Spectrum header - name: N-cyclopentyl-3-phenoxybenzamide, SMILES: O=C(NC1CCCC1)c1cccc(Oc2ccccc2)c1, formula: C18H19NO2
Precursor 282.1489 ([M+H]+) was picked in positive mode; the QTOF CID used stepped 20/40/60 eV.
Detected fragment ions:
>30%: [152.063 [C12H8+] / 153.070 [C12H9+] / 171.081 [C12H11O+] / 214.087 [C13H12NO2+] / 282.149 [C18H20NO2+]]
5-30%: [65.039 [C5H5+] / 77.039 [C6H5+] / 93.034 [C6H5O+] / 115.055 / 141.070 [C11H9+] / 151.054 [C12H7+] / 197.061 [C13H9O2+]]
<5%: [128.062 / 143.086 [C11H11+] / 169.065 [C12H9O+] / 196.076 [C13H10NO+]]
Collision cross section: 173.0
